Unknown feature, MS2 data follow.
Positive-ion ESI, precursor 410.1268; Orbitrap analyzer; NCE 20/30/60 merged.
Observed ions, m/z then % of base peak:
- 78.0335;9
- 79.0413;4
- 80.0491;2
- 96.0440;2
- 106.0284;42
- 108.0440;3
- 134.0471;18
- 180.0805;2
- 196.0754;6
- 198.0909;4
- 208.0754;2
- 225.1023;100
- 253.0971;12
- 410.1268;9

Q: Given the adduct [M+H]+, what is the neutral mass? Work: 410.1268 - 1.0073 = 409.1195 Da.
Mass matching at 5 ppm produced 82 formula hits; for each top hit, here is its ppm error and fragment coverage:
C22H20ClN3O3 +0.5 ppm, 100%
C17H17F2N5O5 -0.6 ppm, 100%
C21H20N3O4P +0.9 ppm, 100%
C12H23N7O5S2 -1.7 ppm, 100%
C20H16FN5O4 +2.2 ppm, 100%
Fragment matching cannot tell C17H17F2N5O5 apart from C22H20ClN3O3; the correct formula is C22H20ClN3O3 (+0.5 ppm, RDBE 14).
Candidate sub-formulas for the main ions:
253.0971 C15H13N2O2+, loss of C7H8ClNO
225.1023 C14H13N2O+, loss of C8H8ClNO2
106.0284 C6H4NO+, loss of C16H17ClN2O2
79.0413 C5H5N+, loss of C17H16ClN2O3
78.0335 C5H4N+, loss of C17H17ClN2O3
Bond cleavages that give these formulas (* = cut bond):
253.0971 *C(=O)C(Cc1ccccc1)NC(=O)c1cccnc1
225.1023 *C(Cc1ccccc1)NC(=O)c1cccnc1
106.0284 *C(=O)c1cccnc1
79.0413 *c1cccnc1
The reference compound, COc1ccc(NC(=O)C(Cc2ccccc2)NC(=O)c2cccnc2)cc1Cl, has the formula C22H20ClN3O3.
